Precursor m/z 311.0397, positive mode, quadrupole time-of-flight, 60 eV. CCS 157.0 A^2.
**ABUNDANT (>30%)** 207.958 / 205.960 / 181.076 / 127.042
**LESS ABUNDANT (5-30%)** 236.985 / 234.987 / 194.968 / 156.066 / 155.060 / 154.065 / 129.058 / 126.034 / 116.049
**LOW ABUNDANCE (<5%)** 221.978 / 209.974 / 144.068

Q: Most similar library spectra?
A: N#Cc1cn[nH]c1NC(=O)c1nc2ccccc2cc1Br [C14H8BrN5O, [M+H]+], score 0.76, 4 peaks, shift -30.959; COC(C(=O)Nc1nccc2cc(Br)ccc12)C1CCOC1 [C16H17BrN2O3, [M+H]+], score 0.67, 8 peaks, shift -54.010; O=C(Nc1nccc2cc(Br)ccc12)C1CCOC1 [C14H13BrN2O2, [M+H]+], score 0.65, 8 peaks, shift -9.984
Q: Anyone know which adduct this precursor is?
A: [M+H]+
Q: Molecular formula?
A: C13H15BrN2O2
Q: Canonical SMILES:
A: COCC(O)CNc1ccc2cccc(Br)c2n1
